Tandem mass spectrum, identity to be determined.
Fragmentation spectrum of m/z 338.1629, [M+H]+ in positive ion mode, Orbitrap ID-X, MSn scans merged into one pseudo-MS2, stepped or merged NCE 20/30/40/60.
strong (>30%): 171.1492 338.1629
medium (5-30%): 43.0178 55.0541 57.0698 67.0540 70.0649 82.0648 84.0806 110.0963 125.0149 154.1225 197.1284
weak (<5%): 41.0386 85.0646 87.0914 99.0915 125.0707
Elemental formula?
C17H24ClN3O2
Proposed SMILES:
O=C(NCc1ccc(Cl)cc1)NC1CCN(C2CCOCC2)C1
Proposed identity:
1-[(4-Chlorophenyl)methyl]-3-[1-(oxan-4-yl)pyrrolidin-3-yl]urea
